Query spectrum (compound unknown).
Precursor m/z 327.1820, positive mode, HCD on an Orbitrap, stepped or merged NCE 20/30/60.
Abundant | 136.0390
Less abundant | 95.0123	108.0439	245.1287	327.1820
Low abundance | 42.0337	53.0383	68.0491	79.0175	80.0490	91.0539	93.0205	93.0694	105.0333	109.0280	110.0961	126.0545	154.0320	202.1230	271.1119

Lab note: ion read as [M+H]+, so M = 327.1820 - 1.0073 = 326.1747 Da.
Even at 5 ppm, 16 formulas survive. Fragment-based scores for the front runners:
C10H24ClFN8O +0.5 ppm, 88%
C18H22N4O2 +1.4 ppm, 98%
C13H23ClN8 +4.0 ppm, 91%
Going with C18H22N4O2 here - most fragments fit it, +1.4 ppm off, RDBE 10.
Diagnostic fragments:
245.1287 C14H17N2O2+, loss of C4H6N2
136.0390 C7H6NO2+, loss of C11H17N3
108.0439 C6H6NO+, loss of C12H17N3O
80.0490 C5H6N+, loss of C13H17N3O2
Correct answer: COc1ncccc1C(=O)N1C2CCC1CC(n1cc(C)cn1)C2 with formula C18H22N4O2
